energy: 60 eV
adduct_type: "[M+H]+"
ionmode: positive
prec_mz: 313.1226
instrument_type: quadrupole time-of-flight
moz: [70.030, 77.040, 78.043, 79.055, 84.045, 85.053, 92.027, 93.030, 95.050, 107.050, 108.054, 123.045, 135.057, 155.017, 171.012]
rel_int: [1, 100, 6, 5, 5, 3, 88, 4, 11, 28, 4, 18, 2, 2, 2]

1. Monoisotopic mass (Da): 312.1144
2. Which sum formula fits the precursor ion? C14H21N2O4S+
3. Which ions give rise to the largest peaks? 107.050 C7H7O+; 92.027 C6H4O+; 77.040 C6H5+
4. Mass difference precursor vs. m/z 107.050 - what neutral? C7H14N2O3S
5. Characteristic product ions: 77.040 = phenyl
6. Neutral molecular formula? C14H20N2O4S
7. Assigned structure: COc1ccc(S(=O)(=O)N2CC(NC3CCOC3)C2)cc1
